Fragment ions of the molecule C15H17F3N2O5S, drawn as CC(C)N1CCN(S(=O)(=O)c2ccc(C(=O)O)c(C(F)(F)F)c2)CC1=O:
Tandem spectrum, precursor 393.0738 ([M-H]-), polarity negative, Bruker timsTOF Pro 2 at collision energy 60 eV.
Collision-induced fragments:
Peak: 64.971 / 0.06 [HO2S-]; Peak: 144.019 / 1.00 [C7H3F3-]; Peak: 207.981 / 0.07 [C7H3F3O2S-]
